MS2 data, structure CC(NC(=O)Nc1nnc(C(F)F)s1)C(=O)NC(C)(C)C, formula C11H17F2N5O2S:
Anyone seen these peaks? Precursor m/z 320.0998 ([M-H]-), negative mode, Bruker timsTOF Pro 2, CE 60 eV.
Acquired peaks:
- major, > 30 %: 72.9860 74.9707 81.9755 129.9874 [C3HFN3S-] 149.9935 [C3H2F2N3S-]
- moderate, 5–30 %: 108.9802 143.1187 [C7H15N2O-]
- minor, ≤ 5 %: 87.0569 [C3H7N2O-]
CCS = 170.8
